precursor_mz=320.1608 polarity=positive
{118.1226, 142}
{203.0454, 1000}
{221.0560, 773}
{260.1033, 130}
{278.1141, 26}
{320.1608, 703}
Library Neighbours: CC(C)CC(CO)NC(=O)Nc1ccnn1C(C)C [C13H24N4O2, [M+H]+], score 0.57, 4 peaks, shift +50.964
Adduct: [M+H]+
Formula: C16H21N3O4
Precursor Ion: C16H22N3O4+
Smiles: Cc1ccn2c(=O)c(C(=O)NCCCOC(C)C)c(O)nc2c1
Instrument: Orbitrap ID-X
Collision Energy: NCE 20%
